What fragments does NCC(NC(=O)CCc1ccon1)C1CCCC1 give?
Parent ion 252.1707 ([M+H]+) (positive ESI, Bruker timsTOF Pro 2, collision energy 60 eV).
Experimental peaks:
# +, 0-5%
69.0351, 80.0625, 92.0571, 93.0702, 94.0306, 107.0718
# ++, 5-30%
67.0544, 79.0520, 79.0550, 95.0865, 124.0392
# +++, 30-100%
96.0449
CCS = 156.3
